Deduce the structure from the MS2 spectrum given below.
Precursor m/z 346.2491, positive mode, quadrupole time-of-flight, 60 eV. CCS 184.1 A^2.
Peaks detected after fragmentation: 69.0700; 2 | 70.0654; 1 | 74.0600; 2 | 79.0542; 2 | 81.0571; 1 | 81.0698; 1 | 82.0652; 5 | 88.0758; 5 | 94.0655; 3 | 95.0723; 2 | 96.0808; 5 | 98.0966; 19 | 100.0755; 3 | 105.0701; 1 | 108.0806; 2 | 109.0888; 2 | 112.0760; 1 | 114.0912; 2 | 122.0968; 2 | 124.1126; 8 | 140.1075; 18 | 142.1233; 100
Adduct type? [M+H]+
Chemical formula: C20H31N3O2
Report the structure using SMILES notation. CC(NCC1CCN(CCO)CC1)C(=O)N1CCc2ccccc2C1
Name: 2-({[1-(2-hydroxyethyl)piperidin-4-yl]methyl}amino)-1-(1,2,3,4-tetrahydroisoquinolin-2-yl)propan-1-one
